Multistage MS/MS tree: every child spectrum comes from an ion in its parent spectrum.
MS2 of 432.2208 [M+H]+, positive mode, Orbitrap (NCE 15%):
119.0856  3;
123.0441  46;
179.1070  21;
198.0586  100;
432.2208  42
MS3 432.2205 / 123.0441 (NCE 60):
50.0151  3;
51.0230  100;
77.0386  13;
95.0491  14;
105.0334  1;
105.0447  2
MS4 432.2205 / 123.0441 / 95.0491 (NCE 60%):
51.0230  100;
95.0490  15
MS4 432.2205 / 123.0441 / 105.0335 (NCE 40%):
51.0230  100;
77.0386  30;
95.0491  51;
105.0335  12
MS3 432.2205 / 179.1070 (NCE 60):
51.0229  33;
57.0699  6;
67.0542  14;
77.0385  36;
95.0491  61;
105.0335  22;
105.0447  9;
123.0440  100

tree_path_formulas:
C24H34NO4S+, minus C17H27NO2S gives C7H7O2+, minus CO gives C6H7O+
C24H34NO4S+, minus C17H27NO2S gives C7H7O2+, minus H2O gives C7H5O+
C24H34NO4S+, minus C13H19NO2S gives C11H15O2+
- Formula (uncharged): C24H33NO4S
- Structure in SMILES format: N1(C(C)(C)CCc2ccc(O)c(OC(C)(C)C)c2)Cc2ccc(S(C)(=O)=O)cc2C1
